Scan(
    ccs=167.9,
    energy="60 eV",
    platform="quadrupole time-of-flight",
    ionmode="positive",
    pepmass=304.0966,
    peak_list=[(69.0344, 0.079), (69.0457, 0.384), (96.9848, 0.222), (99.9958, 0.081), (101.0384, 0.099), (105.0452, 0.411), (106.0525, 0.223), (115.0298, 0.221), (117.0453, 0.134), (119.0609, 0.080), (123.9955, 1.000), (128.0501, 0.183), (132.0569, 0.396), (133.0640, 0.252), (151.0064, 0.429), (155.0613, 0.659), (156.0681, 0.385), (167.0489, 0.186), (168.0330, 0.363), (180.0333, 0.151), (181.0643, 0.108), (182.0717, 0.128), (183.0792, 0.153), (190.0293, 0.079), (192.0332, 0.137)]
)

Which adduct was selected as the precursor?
[M+H]+
Neutral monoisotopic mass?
303.0887
Molecular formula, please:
C14H14ClN5O
Which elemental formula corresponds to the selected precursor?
C14H15ClN5O+
Structure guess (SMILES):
Cc1nc(NC2CC(O)C2n2cccn2)c(Cl)cc1C#N
Name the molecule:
5-chloro-6-{[(1S,2R,3R)-3-hydroxy-2-(1H-pyrazol-1-yl)cyclobutyl]amino}-2-methylpyridine-3-carbonitrile
